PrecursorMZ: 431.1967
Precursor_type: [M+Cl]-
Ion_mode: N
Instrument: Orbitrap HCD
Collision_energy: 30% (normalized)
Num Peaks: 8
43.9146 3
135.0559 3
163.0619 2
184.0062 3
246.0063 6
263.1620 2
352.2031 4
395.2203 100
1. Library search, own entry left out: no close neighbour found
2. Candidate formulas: C21H28N6O2 (-0.2 ppm), C18H37O7P (-1.0 ppm), C16H28F4N6O (+3.1 ppm), C20H32N2O6 (+3.2 ppm), C20H33ClN4O2 (-4.8 ppm); 31 CHNOPSFCl formulas within 5 ppm
3. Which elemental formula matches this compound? C21H28N6O2
4. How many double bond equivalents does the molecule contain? 11
5. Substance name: N-[1-(3-phenylpropanoyl)piperidin-4-yl]-5H,6H,7H,8H,9H-[1,2,3,4]tetrazolo[1,5-a]azepine-7-carboxamide
6. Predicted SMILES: O=C(NC1CCN(C(=O)CCc2ccccc2)CC1)C1CCc2nnnn2CC1
